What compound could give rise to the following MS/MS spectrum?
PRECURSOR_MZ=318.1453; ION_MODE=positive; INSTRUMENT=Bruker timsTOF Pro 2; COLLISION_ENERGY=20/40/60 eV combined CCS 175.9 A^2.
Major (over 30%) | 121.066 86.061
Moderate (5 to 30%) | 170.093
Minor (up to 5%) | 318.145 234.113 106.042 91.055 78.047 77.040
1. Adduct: [M+H]+
2. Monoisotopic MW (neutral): 317.1376
3. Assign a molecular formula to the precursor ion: C16H20N3O4+
4. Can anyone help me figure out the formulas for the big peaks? 170.093 C7H12N3O2+; 121.066 C8H9O+; 91.055 C7H7+; 86.061 C4H8NO+; 77.040 C6H5+
5. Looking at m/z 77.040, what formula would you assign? C6H5+
6. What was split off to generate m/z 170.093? C9H8O2
7. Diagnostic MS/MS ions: 121.066 = methoxybenzyl; 91.055 = benzyl/tropylium; 77.040 = phenyl
8. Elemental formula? C16H19N3O4
9. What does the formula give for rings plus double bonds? 9
10. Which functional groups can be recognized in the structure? amide; methoxy; benzene ring; morpholine
11. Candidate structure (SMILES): COc1ccc(CC(=O)N2CCOCC2c2nc(C)no2)cc1
